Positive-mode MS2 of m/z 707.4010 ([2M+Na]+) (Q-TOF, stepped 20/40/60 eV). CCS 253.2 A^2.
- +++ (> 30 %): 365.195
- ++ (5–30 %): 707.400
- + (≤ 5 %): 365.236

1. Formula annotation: C19H26N4O2
2. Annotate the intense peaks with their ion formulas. 365.195 C19H26N4NaO2+
